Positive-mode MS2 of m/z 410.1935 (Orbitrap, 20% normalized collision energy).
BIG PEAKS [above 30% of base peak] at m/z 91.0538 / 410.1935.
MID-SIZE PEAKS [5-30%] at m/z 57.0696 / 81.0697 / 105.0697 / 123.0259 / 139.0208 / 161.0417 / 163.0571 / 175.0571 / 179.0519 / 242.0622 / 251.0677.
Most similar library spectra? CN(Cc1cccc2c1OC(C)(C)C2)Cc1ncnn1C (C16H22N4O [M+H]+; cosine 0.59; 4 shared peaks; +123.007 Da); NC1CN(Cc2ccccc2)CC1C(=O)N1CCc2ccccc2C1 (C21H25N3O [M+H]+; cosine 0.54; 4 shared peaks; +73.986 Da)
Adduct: [M+H]+
So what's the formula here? C20H31N3O2S2
Which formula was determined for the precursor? C20H32N3O2S2+
Fingerprint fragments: 91.0538 = benzyl/tropylium, 57.0696 = butyl cation
Class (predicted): Benzenesulfonamides
Compound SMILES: CCCCCCCCCCCCc1ccc(S(=O)(=O)Nc2nncs2)cc1
Structure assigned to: 4-dodecyl-N-(1,3,4-thiadiazol-2-yl)benzenesulfonamide
